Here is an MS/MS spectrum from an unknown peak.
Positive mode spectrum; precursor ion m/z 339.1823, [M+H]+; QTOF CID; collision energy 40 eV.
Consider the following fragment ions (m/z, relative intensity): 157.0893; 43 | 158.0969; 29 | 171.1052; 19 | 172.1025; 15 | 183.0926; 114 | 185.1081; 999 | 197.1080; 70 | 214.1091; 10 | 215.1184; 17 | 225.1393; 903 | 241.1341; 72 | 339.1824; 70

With [M+H]+ as the ion type, we get M = 339.1823 - 1.0073 = 338.1750.
The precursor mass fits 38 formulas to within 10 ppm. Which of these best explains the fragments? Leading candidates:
C10H24FN8O2P +1.9 ppm, 99%
C19H22N4O2 +2.2 ppm, 99%
C9H20F2N10O2 +3.4 ppm, 99%
C12H19FN10O +6.8 ppm, 99%
C24H22N2 -9.7 ppm, 95%
Result: C19H22N4O2 (+2.2 ppm, RDBE 11). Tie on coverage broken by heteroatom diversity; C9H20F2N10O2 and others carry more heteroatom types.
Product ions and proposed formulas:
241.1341 C15H17N2O+, loss of C4H6N2O
225.1393 C15H17N2+, loss of C4H6N2O2
197.1080 C13H13N2+, loss of C6H10N2O2
185.1081 C12H13N2+, loss of C7H10N2O2
183.0926 C12H11N2+, loss of C7H12N2O2
The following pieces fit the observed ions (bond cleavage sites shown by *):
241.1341 *C1CN(c2c(C)c(C)nc3ccccc23)CC1O
225.1393 *C1CN(c2c(C)c(C)nc3ccccc23)CC1*
197.1080 *CN(C*)c1c(C)c(C)nc2ccccc12
It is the C19H22N4O2 compound drawn as Cc1nc2ccccc2c(N2CC(O)C(Oc3cnn(C)c3)C2)c1C.
